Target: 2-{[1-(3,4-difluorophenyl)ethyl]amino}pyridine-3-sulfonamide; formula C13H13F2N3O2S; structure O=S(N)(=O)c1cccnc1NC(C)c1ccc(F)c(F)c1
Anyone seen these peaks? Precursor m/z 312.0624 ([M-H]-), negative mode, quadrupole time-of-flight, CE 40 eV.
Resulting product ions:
107.0497 999
79.9820 688 H2NO2S-
113.0219 420 C6H3F2-
96.9994 352 C4H3NS-
124.9952 344
281.0209 343 C12H7F2N2O2S-
312.0615 329 C13H12F2N3O2S-
157.0073 286 C5H5N2O2S-
